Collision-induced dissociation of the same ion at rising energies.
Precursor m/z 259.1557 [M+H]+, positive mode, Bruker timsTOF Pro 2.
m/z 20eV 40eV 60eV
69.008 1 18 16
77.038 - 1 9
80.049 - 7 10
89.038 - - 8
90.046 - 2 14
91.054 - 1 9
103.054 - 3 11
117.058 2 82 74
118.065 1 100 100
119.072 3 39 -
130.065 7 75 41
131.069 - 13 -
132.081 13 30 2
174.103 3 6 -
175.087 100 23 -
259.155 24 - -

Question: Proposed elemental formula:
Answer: C14H18N4O
Question: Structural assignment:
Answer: CC(C)c1noc(N2CCCC2c2cccnc2)n1
